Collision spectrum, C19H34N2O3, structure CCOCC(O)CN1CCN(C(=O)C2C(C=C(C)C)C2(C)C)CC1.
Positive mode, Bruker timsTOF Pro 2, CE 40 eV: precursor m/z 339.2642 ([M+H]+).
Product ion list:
79.055, 11 [C6H7+]; 81.071, 76 [C6H9+]; 93.071, 5 [C7H9+]; 95.086, 19 [C7H11+]; 99.092, 24 [C5H11N2+]; 105.070, 7 [C8H9+]; 109.065, 16 [C7H9O+]; 109.102, 8 [C8H13+]; 121.102, 5 [C9H13+]; 123.117, 100 [C9H15+]; 125.108, 14 [C7H13N2+]; 133.102, 4 [C10H13+]; 143.119, 17 [C7H15N2O+]; 151.113, 15 [C10H15O+]; 171.150, 6 [C9H19N2O+]; 189.160, 67 [C9H21N2O2+]
Ion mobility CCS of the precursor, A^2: 194.3
